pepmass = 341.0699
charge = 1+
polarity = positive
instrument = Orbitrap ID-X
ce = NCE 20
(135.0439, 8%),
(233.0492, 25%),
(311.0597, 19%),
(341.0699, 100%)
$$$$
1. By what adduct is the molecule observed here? [M+H]+
2. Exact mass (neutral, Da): 340.0630
3. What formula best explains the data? C16H12N4O3S
4. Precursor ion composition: C16H13N4O3S+
5. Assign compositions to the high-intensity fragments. 311.0597 C15H11N4O2S+; 233.0492 C10H9N4OS+; 135.0439 C8H7O2+
6. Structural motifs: benzene ring; furan
7. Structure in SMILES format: Cc1occc1-c1nnc2sc(C3COc4ccccc4O3)nn12
